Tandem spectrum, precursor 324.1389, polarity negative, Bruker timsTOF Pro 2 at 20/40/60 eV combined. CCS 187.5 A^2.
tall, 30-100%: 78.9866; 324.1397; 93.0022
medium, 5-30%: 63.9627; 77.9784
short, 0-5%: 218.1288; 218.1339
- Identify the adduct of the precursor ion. [M-H]-
- What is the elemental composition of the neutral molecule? C15H23N3O3S
- Candidate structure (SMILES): CC1CCN(c2ccc(C(=O)NCCS(C)(=O)=O)cn2)CC1
